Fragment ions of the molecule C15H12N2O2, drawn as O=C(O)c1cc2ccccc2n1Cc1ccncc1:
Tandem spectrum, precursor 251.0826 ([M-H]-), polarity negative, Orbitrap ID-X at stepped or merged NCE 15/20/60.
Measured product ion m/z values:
128.0500  60
205.0765  50
207.0918  999
251.0819  131
